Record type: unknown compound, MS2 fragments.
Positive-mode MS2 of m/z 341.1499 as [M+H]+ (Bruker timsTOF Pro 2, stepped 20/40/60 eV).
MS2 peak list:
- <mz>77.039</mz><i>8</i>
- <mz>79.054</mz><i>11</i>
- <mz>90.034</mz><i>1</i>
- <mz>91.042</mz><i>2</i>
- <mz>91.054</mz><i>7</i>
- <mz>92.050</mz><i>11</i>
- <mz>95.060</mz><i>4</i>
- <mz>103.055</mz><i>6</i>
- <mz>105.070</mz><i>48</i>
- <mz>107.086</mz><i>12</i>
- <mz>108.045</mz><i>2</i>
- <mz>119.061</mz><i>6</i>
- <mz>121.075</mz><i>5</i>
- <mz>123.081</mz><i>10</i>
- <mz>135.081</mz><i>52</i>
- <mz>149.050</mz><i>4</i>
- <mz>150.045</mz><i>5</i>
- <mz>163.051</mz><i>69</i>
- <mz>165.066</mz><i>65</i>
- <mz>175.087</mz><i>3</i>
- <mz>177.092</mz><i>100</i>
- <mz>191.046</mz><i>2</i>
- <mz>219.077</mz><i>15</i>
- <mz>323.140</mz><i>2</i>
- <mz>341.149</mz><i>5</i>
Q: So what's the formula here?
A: C19H20N2O4
Q: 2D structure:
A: Cc1ccc(OCCC(=O)Nc2ccc3c(c2)oc(=O)n3C)cc1C
